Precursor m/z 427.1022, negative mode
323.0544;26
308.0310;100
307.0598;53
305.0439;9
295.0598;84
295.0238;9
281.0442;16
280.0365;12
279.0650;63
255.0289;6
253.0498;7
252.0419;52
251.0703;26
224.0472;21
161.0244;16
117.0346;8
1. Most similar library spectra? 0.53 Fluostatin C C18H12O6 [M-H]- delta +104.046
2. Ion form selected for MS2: [M-H]-
3. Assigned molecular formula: C22H20O9
4. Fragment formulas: 308.0310 C17H8O6-; 295.0598 C17H11O5-; 279.0650 C17H11O4-
5. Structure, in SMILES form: CC(C)(O)CC(O)c1ccc(O)c2c(=O)c3c(O)c4c(cc3oc12)OC1OC=CC41O
6. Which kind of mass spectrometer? Orbitrap ID-X
7. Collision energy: 60% (normalized)
